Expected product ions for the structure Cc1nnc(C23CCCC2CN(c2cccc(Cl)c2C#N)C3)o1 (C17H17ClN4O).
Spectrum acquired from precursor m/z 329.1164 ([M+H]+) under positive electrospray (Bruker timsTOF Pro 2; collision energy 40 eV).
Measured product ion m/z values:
81.0704 15 C6H9+
109.0658 33
111.0557 21 C5H7N2O+
122.0969 8
165.0220 11 C8H6ClN2+
165.1027 100 C9H13N2O+
193.0889 7 C14H11N+
228.0581 31 C14H11ClN+
CCS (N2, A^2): 172.3
